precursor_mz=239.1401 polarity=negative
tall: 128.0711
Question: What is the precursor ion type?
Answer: [M-H]-
Question: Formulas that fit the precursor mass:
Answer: C12H20N2O3 (-0.1 ppm), C10H22F2N2S (+0.8 ppm), C7H21ClN6O (+3.5 ppm), C6H21N6O2P (+4.2 ppm), C9H21FN2O4 (-4.8 ppm)
Question: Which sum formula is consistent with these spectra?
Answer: C12H20N2O3
Question: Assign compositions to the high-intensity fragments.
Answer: 128.0711 C6H10NO2-
Question: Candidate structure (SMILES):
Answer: O=C(O)C1CCCN(C(=O)NC2CCCC2)C1
Question: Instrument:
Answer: Orbitrap ID-X
Question: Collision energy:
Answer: 60% (normalized)
